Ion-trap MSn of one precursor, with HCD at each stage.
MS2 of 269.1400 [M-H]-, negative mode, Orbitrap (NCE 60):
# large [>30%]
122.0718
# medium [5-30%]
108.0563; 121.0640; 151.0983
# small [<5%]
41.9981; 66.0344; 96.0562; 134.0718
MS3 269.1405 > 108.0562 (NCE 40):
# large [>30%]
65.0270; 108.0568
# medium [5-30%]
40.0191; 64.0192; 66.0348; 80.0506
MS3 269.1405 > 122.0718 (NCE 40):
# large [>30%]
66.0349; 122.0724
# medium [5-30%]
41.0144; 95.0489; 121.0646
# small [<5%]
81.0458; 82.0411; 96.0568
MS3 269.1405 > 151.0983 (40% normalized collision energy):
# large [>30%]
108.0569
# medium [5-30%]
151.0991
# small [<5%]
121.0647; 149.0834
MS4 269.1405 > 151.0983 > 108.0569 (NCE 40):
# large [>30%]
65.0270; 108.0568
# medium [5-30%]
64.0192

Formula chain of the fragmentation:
C15H17N4O- -(C10H11NO)-> C5H6N3-
C15H17N4O- -(C9H9NO)-> C6H8N3-
C15H17N4O- -(C8H6O)-> C7H11N4- -(C2H5N)-> C5H6N3-
Question: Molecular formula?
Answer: C15H18N4O
Question: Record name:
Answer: 5-methyl-3-[1-(2-methylbenzoyl)pyrrolidin-3-yl]-1H-1,2,4-triazole
Question: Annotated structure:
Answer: Cc1nc(C2CCN(C(=O)c3ccccc3C)C2)n[nH]1
